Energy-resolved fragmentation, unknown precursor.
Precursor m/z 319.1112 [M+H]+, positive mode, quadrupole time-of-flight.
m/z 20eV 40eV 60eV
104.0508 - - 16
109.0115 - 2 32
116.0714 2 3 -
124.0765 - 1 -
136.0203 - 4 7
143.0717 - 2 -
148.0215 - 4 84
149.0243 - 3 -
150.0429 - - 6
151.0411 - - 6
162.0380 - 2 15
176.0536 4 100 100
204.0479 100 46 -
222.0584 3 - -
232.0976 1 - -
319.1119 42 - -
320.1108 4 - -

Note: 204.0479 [C11H10NOS+] is the top peak at low CE, replaced by 176.0536 [C10H10NS+] once the energy is high.
List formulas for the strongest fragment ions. 204.0479 C11H10NOS+; 176.0536 C10H10NS+; 162.0380 C9H8NS+; 148.0215 C8H6NS+; 104.0508 C7H6N+
Identify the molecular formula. C16H18N2O3S
Please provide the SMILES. N1(C(=O)CCCc2nc3ccccc3s2)CCCC1C(=O)O
